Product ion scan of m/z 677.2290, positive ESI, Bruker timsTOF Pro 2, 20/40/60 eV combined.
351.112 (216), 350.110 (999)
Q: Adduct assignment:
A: [2M+Na]+
Q: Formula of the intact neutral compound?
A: C15H16F3N3O2
Q: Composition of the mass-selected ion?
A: C30H32F6N6NaO4+
